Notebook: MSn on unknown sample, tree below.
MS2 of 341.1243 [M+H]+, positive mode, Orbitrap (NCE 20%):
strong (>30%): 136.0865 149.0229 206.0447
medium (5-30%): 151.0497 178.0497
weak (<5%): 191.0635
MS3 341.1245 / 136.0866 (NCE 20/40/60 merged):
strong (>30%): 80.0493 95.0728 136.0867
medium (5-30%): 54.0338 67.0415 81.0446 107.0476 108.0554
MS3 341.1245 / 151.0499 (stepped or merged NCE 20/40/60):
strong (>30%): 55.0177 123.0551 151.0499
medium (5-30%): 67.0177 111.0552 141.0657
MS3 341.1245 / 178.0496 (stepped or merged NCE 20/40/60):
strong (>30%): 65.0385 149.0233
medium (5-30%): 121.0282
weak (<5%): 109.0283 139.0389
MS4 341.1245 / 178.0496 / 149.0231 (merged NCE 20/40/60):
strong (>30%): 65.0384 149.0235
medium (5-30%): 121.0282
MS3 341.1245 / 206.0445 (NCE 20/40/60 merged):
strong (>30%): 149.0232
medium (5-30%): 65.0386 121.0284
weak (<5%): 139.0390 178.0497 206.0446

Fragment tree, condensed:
C17H17N4O4+, minus C10H7NO4 gives C7H10N3+
C17H17N4O4+, minus C8H9N3O gives C9H8NO3+, minus CH3N gives C8H5O3+
Q: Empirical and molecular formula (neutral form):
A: C17H16N4O4
Q: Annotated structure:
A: CCn1cccc1-c1noc(CNC(=O)c2ccc3c(c2)OCO3)n1
